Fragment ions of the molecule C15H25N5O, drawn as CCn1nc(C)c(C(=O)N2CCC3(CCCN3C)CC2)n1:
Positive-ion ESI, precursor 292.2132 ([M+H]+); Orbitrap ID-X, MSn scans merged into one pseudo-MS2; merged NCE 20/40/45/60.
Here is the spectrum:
42.0338	327 C2H4N+
69.0082	140
79.0540	179 C6H7+
110.0348	460 C4H4N3O+
138.0661	999 C6H8N3O+
138.1275	155 C9H16N+
292.2133	830 C15H26N5O+
